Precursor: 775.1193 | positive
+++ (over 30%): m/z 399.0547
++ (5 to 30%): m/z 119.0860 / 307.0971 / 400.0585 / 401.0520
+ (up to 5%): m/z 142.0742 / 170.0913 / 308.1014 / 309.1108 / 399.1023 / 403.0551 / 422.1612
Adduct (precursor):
[2M+Na]+
exact_mass_neutral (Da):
376.0648
What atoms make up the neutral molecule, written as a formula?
C18H17ClN2O3S
Major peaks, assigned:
119.0860 C9H11+
Suggested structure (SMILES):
Cc1ccc(C)c(CS(=O)(=O)Cc2nc(-c3ccc(Cl)cc3)no2)c1
Which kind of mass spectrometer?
Bruker timsTOF Pro 2
Which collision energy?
40 eV
CCS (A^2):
256.9
